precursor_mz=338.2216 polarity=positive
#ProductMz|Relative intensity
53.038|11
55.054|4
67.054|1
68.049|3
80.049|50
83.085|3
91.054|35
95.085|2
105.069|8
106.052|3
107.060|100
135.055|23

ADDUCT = [M+H]+
CANDIDATE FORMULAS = C14H24FN9 (+1.3 ppm), C11H25F2N9O (-2.0 ppm), C21H27N3O (-3.2 ppm), C14H32N3O4P (+3.8 ppm), C13H29ClFN7 (-4.1 ppm); 8 CHNOPSFCl formulas within 5 ppm
FORMULA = C21H27N3O
NAME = rac-(1R,2R)-N-[(1-benzylcyclohexyl)methyl]-2-(1H-imidazol-4-yl)cyclopropane-1-carboxamide
SMILES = [nH]1cnc(C2CC2C(=O)NCC2(Cc3ccccc3)CCCCC2)c1
INSTRUMENT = Orbitrap ID-X
COLLISION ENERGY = NCE 60%
